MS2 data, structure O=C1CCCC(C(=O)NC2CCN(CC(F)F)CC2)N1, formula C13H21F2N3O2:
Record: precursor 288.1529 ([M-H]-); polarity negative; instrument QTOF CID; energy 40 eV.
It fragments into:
strong (>30%): 268.1470 [C13H19FN3O2-] 96.0446 [C5H6NO-]
medium (5-30%): 96.0479 248.1372 98.0603 [C5H8NO-] 248.1444 224.1371
weak (<5%): 193.0981 [C10H13N2O2-] 288.1556 [C13H20F2N3O2-]
